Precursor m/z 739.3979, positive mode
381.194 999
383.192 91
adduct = [2M+Na]+
formula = C16H30N4O3S
precursor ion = C32H60N8NaO6S2+
instrument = Bruker timsTOF Pro 2
collision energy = stepped 20/40/60 eV
ccs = 268.4
